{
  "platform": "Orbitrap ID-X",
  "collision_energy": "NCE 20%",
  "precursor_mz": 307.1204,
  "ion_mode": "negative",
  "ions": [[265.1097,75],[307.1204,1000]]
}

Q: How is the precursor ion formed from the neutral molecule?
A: [M-H]-
Q: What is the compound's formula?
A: C17H16N4O2
Q: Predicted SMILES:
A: CC(=O)Nc1cc(NC(C)=O)cc(-c2nc3ccccc3[nH]2)c1
